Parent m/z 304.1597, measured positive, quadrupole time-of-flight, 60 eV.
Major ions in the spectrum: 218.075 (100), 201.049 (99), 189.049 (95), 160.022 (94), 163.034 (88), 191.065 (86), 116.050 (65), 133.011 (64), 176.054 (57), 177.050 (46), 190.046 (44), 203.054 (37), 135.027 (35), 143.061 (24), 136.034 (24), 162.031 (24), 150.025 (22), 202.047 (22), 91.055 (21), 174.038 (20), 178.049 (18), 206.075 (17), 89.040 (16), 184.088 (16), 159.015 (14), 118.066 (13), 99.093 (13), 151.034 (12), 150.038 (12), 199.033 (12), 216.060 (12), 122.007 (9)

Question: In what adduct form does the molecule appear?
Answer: [M+H]+
Question: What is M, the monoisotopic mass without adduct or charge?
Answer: 303.1518
Question: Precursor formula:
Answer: C15H22N5S+
Question: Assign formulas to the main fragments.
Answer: 218.075 C11H12N3S+; 206.075 C10H12N3S+; 203.054 C10H9N3S+; 201.049 C11H9N2S+; 191.065 C10H11N2S+; 189.049 C10H9N2S+; 174.038 C10H8NS+; 99.093 C5H11N2+
Question: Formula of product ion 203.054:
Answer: C10H9N3S+
Question: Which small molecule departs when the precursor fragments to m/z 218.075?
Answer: C4H10N2
Question: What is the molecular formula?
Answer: C15H21N5S
Question: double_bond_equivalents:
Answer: 8
Question: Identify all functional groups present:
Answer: secondary amine; tertiary amine; aniline nitrogen; piperazine; thiophene; pyrimidine
Question: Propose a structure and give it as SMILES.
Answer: Nc1nc(CN2CCNCC2)nc2sc3c(c12)CCCC3
